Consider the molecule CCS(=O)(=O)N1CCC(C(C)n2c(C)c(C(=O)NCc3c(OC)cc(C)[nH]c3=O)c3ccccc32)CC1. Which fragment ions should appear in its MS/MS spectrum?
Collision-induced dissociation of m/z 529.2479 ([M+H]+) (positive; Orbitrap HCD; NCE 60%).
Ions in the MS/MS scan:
<pre>
> 94.0652 (23)
> 112.1122 (36)
> 122.0271 (11)
> 122.0602 (15)
> 136.0429 (11)
> 152.0708 (100)
> 158.0603 (44)
> 204.1058 (37)
</pre>
